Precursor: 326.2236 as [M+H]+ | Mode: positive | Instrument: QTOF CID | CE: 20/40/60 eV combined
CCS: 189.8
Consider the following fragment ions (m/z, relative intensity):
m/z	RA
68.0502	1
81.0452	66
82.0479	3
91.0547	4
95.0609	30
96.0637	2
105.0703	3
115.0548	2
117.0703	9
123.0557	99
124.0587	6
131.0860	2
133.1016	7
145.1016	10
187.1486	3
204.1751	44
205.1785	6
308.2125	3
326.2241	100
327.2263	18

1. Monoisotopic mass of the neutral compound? 325.2154
2. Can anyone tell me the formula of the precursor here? C20H28N3O+
3. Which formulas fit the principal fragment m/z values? 204.1751 C14H22N+; 145.1016 C11H13+; 123.0557 C6H7N2O+; 95.0609 C5H7N2+; 81.0452 C4H5N2+
4. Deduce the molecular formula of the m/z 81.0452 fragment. C4H5N2+
5. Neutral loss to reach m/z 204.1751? C6H6N2O
6. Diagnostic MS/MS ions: 91.0547 = benzyl/tropylium
7. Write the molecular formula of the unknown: C20H27N3O
8. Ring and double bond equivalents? 9
9. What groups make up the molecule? amide, benzene ring, piperidine, imidazole
10. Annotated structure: CC(C)c1ccc(C2CCCCN2C(=O)CCc2c[nH]cn2)cc1
